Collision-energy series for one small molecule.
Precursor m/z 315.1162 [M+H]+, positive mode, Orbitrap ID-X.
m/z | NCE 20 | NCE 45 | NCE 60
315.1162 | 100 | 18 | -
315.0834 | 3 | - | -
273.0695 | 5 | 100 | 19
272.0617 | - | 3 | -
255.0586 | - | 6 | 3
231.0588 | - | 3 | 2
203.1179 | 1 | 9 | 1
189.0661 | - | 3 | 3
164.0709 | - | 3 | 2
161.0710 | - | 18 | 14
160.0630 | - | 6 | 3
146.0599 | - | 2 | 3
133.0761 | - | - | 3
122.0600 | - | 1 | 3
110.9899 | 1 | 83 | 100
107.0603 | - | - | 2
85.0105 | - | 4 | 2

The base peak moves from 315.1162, C17H19N2O2S+, at the lowest energy to 110.9899, C5H3OS+, at the highest.
FORMULA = C17H18N2O2S
SMILES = CCCN1C(=O)CCc2cc(NC(=O)c3cccs3)ccc21
